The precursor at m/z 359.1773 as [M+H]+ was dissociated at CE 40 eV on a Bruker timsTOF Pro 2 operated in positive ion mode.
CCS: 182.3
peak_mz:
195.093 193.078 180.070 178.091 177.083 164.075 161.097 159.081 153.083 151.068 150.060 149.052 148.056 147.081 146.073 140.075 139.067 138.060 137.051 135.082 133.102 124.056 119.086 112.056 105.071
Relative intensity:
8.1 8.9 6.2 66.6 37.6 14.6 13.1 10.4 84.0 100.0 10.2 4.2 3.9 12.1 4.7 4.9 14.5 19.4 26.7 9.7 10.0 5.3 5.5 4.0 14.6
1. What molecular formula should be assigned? C20H23FN2O3
2. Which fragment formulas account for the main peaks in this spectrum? 178.091 C10H11FN2+; 153.083 C8H10FN2+; 151.068 C8H8FN2+
3. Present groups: lactam, alcohol, aniline nitrogen, benzene ring, aryl fluoride
4. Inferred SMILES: C(O)(COc1ccc(C)cc1C)CN1CCC(=O)Nc2cc(F)ccc21
